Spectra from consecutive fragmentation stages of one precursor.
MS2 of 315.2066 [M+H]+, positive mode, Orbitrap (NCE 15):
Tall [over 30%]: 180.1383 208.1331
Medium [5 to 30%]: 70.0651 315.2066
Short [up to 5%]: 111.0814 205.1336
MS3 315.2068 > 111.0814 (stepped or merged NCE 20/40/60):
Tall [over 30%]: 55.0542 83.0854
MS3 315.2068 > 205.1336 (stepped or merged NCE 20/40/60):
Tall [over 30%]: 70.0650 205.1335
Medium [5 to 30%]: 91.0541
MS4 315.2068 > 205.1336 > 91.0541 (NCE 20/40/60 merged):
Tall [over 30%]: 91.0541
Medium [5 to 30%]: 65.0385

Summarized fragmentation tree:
C19H27N2O2+ -(C12H16N2O)-> C7H11O+
C19H27N2O2+ -(C7H10O)-> C12H17N2O+ -(C5H10N2O)-> C7H7+
What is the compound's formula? C19H26N2O2
Tentative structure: C1CCC(C(=O)N2CCCC2C(=O)NCc2ccccc2)CC1
